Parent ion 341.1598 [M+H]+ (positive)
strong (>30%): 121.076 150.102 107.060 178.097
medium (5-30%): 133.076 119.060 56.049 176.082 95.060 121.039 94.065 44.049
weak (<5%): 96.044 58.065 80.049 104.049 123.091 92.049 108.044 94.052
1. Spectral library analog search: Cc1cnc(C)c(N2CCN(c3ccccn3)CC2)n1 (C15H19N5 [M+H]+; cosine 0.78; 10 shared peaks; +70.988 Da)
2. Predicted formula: C18H20N4O3
3. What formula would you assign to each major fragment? 178.097 C9H12N3O+, 150.102 C8H12N3+, 133.076 C8H9N2+, 121.076 C7H9N2+, 107.060 C6H7N2+
4. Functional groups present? lactam; urea; benzene ring; pyridine; piperazine
5. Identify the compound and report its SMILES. CCOc1ccc(NC(=O)N2CCN(c3cccnc3)C(=O)C2)cc1
6. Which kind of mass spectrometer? Orbitrap ID-X
7. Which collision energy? NCE 60%
